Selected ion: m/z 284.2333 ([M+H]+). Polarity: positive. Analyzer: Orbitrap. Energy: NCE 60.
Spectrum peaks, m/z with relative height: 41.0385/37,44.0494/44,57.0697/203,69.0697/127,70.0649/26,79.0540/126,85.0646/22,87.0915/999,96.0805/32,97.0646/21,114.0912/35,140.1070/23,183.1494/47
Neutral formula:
C15H29N3O2
What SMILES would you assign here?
CC(C)CC(=O)N1CCN(C(=O)CCCCCN)CC1
